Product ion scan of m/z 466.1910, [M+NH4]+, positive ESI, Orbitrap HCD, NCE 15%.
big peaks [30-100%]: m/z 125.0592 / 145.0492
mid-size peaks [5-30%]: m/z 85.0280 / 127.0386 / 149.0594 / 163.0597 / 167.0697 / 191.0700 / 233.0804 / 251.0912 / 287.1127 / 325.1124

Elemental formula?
C19H28O12
Best-matching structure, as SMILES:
Cc1cc(O)cc(OC2OC(COC3OC(CO)C(O)C(O)C3O)C(O)C(O)C2O)c1
Library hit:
Orcinol gentiobioside
